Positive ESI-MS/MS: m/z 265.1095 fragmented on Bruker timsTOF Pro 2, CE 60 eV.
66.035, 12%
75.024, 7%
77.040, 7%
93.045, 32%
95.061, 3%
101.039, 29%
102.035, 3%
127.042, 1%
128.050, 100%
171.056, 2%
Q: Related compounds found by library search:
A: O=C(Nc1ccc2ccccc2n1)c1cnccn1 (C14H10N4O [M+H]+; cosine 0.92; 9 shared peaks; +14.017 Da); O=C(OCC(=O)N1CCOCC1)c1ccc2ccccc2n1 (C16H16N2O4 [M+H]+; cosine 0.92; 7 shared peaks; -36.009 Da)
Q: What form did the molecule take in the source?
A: [M+H]+
Q: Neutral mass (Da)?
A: 264.1011
Q: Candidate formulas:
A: C15H12N4O (+4.2 ppm), C15H20S2 (+6.0 ppm), C12H22ClO2P (-9.0 ppm), C13H22Cl2O (-9.6 ppm); 22 CHNOPSFCl formulas within 10 ppm
Q: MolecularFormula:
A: C15H12N4O
Q: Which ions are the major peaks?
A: 128.050 C9H6N+; 93.045 C5H5N2+; 77.040 C6H5+
Q: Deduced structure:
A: Cc1cnc(C(=O)Nc2ccc3ccccc3n2)cn1
